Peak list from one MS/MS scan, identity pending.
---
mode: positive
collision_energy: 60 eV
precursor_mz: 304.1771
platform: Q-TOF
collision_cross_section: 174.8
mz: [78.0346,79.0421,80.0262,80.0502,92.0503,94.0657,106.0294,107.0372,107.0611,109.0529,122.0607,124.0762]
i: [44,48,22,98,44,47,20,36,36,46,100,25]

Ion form [M+H]+; neutral M computed as 304.1771 - 1.0073 = 303.1698.
formula_candidates=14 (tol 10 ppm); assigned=C15H21N5O2; error=+1.0 ppm; rdbe=8
Fragments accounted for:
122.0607 C7H8NO+, loss of C8H14N4O
94.0657 C6H8N+, loss of C9H14N4O2
80.0502 C5H6N+, loss of C10H16N4O2
79.0421 C5H5N+, loss of C10H17N4O2
78.0346 C5H4N+, loss of C10H18N4O2
Identified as c1ncc(OC)cc1CN1CC(OC)C(c2cn(C)nn2)C1 (molecular formula C15H21N5O2).
